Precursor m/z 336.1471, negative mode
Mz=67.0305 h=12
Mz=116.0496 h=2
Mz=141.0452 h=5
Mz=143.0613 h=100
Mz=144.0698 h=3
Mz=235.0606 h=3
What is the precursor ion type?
[M-H]-
Monoisotopic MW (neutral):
337.1539
Candidate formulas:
C10H21ClFN9O (+0.6 ppm), C18H19N5O2 (+1.5 ppm), C15H20F5N3 (-10.0 ppm); 38 CHNOPSFCl formulas within 10 ppm
Suggest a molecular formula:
C18H19N5O2
Fragment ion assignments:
144.0698 C9H8N2-; 143.0613 C9H7N2-; 141.0452 C9H5N2-; 67.0305 C3H3N2-
Structure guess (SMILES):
CCNC(=O)c1cc(NC(=O)c2cnn(CC)c2)nc2ccccc12
Instrument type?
Bruker timsTOF Pro 2
CE:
60 eV
Collision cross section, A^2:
191.3
